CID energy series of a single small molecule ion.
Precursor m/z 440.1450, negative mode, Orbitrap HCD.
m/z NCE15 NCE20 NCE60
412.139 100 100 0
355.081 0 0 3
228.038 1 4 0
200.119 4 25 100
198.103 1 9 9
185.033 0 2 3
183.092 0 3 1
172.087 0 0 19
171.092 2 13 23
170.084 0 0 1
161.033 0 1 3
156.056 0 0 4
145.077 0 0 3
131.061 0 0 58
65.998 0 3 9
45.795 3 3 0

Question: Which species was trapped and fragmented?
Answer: [M-H]-
Question: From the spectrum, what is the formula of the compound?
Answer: C21H18F3N7O
Question: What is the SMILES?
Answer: Cc1ccc2nc(C3CCCN3C(=O)c3cn(-c4ccc(C(F)(F)F)cn4)nn3)[nH]c2c1
